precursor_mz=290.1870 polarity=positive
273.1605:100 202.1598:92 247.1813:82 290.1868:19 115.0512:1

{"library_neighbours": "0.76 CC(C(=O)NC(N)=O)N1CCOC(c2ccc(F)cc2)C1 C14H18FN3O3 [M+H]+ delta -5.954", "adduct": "[M+H]+", "neutral_mass": "289.1790", "formula": "C16H23N3O2", "smiles": "N1(C(C)C(=O)NC(N)=O)CCC(c2ccccc2C)CC1", "instrument": "Bruker timsTOF Pro 2", "collision_energy": "20 eV", "ccs": "173.0"}
